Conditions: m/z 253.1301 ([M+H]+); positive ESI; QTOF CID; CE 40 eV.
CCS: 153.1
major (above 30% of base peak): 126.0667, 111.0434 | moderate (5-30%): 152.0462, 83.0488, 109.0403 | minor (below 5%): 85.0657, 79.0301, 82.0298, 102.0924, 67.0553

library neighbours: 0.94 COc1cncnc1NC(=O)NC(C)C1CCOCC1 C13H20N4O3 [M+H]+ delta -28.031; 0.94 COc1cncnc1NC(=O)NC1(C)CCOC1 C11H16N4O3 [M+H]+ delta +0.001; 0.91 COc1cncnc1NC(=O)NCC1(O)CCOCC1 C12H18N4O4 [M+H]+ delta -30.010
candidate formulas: C11H16N4O3 (+2.3 ppm), C10H21ClN2O3 (-4.9 ppm), C11H19ClF2N2 (+9.3 ppm); 11 CHNOPSFCl formulas within 10 ppm
formula: C11H16N4O3
fragments: 152.0462 C6H6N3O2+, 126.0667 C5H8N3O+, 111.0434 C6H7O2+
smiles: COc1cncnc1NC(=O)NCC1CCCO1
